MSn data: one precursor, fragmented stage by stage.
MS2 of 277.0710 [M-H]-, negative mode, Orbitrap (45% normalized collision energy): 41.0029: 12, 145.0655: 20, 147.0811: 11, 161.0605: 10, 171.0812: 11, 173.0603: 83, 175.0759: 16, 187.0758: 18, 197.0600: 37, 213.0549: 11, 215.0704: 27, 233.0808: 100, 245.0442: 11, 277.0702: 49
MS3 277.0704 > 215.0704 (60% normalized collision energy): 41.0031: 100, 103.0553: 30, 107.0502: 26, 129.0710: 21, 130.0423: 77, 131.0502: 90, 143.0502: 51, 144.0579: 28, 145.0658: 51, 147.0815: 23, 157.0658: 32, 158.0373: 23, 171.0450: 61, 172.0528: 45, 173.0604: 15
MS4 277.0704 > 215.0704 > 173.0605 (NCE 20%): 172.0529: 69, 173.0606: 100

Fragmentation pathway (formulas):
C14H13O6- -(CH2O3)-> C13H11O3- -(C2H2O)-> C11H9O2-
formula	C14H14O6
class	Benzene and substituted derivatives / Benzoic acids and derivatives
np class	Shikimates and Phenylpropanoids; Coumarins; Isocoumarins
smiles	CC12CC(O)C(O)C=C1c1cc(O)cc(O)c1C(=O)O2
reported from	Alternaria alternata
